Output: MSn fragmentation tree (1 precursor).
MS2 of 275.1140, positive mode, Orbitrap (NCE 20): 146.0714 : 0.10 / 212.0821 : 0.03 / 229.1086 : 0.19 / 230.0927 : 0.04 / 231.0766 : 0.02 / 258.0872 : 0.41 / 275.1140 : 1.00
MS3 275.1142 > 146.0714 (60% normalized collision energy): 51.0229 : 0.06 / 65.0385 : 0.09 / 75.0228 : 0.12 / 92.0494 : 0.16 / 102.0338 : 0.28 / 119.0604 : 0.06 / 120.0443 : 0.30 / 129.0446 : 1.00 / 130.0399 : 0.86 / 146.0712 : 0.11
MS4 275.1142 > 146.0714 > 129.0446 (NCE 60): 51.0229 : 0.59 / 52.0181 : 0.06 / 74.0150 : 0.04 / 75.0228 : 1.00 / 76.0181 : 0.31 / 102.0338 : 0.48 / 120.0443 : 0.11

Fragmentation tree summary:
C13H15N4O3+ -(C5H7NO3)-> C8H8N3+ -(H3N)-> C8H5N2+
{"adduct": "[M+H]+", "formula": "C13H14N4O3", "smiles": "NC(=O)CCC(Nc1ncnc2ccccc12)C(=O)O"}
